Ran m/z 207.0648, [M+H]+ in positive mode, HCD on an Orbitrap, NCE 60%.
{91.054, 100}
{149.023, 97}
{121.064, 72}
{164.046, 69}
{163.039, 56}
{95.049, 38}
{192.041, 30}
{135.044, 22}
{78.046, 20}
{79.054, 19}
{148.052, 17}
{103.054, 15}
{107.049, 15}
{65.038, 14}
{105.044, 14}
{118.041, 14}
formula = C11H10O4
groups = methoxy; benzene ring
smiles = COc1cc(OC)c2ccc(=O)oc2c1
name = citropten
